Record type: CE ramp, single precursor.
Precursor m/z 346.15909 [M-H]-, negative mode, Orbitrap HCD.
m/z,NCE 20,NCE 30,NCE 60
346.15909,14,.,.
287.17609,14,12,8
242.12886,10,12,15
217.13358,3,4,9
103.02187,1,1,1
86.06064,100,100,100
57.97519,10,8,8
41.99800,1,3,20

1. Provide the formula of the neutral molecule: C18H25N3O2S
2. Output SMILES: CC(C)C(=O)NC(=S)Nc1ccc(C(=O)N2CCCCCC2)cc1
